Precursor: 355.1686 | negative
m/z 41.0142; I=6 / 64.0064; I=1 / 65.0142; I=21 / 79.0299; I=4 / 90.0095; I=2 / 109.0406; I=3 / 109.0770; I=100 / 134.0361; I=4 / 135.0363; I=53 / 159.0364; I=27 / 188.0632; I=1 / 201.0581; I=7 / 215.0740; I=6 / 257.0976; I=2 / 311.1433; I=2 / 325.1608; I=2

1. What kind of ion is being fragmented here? [M-H]-
2. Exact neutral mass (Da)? 356.1761
3. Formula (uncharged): C18H21FN6O
4. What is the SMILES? OCCNc1nc(NC2CCCC2)nc2c1cnn2-c1ccc(F)cc1
5. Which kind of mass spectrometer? Orbitrap ID-X
6. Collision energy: 60% (normalized)
